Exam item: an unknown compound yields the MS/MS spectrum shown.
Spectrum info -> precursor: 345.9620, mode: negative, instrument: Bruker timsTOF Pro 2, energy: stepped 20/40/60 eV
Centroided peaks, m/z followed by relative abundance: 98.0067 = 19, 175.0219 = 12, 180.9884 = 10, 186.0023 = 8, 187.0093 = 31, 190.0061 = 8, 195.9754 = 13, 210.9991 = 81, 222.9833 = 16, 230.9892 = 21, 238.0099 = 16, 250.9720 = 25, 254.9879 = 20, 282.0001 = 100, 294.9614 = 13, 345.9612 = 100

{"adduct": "[M-H]-", "formula": "C12H10ClNO5S2", "smiles": "COc1cc(S(=O)(=O)Nc2ccsc2)c(Cl)cc1C(=O)O"}
